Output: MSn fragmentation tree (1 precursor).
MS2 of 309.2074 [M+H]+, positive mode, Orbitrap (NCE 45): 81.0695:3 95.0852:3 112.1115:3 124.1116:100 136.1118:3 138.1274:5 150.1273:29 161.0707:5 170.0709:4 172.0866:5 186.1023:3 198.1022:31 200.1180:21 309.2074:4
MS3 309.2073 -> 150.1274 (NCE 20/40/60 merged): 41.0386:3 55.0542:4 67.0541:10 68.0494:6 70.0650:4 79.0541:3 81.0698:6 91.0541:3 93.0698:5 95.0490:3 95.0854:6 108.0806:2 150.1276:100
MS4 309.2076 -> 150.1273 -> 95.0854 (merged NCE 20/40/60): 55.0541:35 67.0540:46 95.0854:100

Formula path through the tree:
C19H25N4+ -(C9H9N3)-> C10H16N+ -(C3H5N)-> C7H11+
formula	C19H24N4
smiles	C1(N2CC3CCCC3C2)CN(c2nc3c(cc2C#N)CCC3)C1
